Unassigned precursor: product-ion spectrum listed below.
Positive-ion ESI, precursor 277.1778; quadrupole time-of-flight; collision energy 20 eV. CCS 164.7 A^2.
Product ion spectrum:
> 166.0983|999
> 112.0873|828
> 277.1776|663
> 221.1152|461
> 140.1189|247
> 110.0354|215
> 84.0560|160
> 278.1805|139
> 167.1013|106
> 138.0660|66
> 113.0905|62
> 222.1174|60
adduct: [M+H]+
formula: C13H20N6O
smiles: CCn1cc(NC(=O)Nc2ccnn2CC(C)C)cn1
